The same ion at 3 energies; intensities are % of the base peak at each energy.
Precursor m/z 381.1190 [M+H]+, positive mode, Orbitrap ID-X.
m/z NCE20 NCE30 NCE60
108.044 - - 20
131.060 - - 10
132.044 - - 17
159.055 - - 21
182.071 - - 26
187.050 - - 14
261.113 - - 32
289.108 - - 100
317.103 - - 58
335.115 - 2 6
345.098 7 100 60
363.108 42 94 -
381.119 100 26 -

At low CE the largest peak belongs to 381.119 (C19H17N4O5+); by high CE, 289.108 (C17H13N4O+) is largest.
{"fragments": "363.108 C19H15N4O4+, 345.098 C19H13N4O3+, 317.103 C18H13N4O2+, 289.108 C17H13N4O+, 261.113 C16H13N4+, 182.071 C11H8N3+, 132.044 C8H6NO+, 108.044 C6H6NO+", "formula": "C19H16N4O5", "smiles": "O=C(O)Cc1ccc(Nc2nccc(Nc3ccc(O)c(C(=O)O)c3)n2)cc1"}
